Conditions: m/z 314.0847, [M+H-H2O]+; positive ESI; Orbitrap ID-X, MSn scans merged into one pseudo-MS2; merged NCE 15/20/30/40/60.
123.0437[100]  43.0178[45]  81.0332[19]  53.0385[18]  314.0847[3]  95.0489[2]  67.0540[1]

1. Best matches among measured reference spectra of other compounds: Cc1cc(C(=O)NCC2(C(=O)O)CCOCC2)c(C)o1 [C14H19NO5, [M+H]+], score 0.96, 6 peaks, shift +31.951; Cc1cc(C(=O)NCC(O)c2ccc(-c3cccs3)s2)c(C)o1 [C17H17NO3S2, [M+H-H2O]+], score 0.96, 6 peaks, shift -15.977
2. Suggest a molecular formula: C17H17NO4S
3. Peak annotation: 123.0437 C7H7O2+, 81.0332 C5H5O+, 53.0385 C4H5+, 43.0178 C2H3O+
4. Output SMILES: Cc1cc(C(=O)NCC(O)(c2ccsc2)c2ccco2)c(C)o1
